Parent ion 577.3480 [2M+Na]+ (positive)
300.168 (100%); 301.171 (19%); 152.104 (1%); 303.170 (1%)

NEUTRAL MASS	277.1790
FORMULA	C15H23N3O2
INSTRUMENT	Bruker timsTOF Pro 2
COLLISION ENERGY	60 eV
CCS	250.9
